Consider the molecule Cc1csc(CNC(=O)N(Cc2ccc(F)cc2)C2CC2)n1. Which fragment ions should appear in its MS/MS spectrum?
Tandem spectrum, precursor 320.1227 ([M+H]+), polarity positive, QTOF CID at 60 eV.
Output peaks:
70.9949 3
72.0027 8
83.0292 15
85.0108 3
109.0452 100 C7H6F+
112.0219 28 C5H6NS+
Collision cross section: 173.4
